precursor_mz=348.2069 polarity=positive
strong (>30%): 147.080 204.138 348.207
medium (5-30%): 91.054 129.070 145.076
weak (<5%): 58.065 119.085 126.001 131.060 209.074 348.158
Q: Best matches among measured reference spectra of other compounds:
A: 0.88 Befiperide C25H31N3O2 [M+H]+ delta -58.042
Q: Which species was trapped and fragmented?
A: [M+H]+
Q: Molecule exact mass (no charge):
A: 347.1998
Q: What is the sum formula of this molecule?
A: C22H25N3O
Q: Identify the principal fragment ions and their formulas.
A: 204.138 C13H18NO+; 147.080 C10H11O+; 145.076 C9H9N2+; 129.070 C10H9+; 91.054 C7H7+
Q: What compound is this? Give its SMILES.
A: O=C(CCCc1ccccc1)NCCCn1ccnc1-c1ccccc1
Q: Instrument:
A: Orbitrap ID-X
Q: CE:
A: stepped or merged NCE 20/30/60
